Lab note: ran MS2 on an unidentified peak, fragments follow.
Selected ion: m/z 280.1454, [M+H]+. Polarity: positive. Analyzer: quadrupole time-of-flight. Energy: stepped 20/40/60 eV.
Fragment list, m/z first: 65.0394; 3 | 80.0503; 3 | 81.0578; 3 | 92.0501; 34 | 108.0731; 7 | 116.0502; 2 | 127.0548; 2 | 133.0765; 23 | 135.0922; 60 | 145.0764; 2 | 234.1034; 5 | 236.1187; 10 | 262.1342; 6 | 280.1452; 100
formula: C17H17N3O
smiles: Cc1cccc(N2CCOC(c3cccc(C#N)c3)C2)n1
